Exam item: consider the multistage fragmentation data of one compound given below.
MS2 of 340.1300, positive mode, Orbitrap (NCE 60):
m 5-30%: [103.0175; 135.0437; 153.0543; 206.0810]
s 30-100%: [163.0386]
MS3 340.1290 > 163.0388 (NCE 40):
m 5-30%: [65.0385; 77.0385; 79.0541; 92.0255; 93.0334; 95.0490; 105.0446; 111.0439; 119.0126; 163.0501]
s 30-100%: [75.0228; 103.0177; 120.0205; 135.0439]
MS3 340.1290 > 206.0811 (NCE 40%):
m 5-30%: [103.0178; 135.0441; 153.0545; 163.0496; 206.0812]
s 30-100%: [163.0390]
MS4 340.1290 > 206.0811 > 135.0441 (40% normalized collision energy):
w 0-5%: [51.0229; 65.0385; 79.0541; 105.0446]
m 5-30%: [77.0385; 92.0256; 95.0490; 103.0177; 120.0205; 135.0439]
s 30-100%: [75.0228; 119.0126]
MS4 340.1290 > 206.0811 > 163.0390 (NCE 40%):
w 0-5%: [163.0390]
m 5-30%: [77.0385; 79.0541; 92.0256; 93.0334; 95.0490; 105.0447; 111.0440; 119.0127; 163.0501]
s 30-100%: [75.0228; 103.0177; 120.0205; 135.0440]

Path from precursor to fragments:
C18H18N3O4+ -(C9H11N3O)-> C9H7O3+
C18H18N3O4+ -(C7H6N2O)-> C11H12NO3+ -(C3H5NO)-> C8H7O2+
C18H18N3O4+ -(C7H6N2O)-> C11H12NO3+ -(C2H5N)-> C9H7O3+
Which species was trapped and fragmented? [M+H]+. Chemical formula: C18H17N3O4. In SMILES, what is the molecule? COC(=O)c1ccc(C(=O)NCCn2cc(-c3ccco3)cn2)cc1.
